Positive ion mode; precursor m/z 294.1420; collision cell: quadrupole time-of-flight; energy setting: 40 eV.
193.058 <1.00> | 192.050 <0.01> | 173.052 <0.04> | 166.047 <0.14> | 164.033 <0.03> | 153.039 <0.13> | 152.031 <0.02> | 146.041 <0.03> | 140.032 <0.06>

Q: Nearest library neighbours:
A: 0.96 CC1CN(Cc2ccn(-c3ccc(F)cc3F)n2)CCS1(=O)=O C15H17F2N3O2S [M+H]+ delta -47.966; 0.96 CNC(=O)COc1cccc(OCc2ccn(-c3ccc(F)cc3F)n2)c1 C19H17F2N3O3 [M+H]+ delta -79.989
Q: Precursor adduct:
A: [M+H]+
Q: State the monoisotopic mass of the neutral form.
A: 293.1340
Q: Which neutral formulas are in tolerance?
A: C10H23N5OS2 (+1.1 ppm), C15H17F2N3O (+2.6 ppm), C10H17F6N3 (+7.0 ppm); 21 CHNOPSFCl formulas within 10 ppm
Q: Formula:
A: C15H17F2N3O
Q: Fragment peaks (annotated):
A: 193.058 C10H7F2N2+
Q: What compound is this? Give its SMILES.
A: OC1CCN(Cc2ccn(-c3ccc(F)cc3F)n2)CC1
